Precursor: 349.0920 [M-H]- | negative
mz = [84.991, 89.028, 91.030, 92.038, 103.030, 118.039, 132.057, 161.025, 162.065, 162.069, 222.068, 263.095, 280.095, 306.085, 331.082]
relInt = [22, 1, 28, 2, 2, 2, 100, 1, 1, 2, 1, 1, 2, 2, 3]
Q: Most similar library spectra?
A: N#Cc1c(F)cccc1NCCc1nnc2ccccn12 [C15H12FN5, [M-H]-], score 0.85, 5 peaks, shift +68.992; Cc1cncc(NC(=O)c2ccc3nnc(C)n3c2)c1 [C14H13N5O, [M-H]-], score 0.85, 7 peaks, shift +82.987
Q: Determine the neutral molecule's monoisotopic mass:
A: 350.0991
Q: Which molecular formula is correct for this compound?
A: C16H13F3N4O2
Q: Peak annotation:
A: 132.057 C7H6N3-, 84.991 CF3O-
Q: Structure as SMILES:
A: Cc1nnc2ccc(C(=O)NCc3ccc(OC(F)(F)F)cc3)cn12
Q: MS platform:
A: Bruker timsTOF Pro 2
Q: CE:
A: 40 eV
Q: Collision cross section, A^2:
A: 183.4
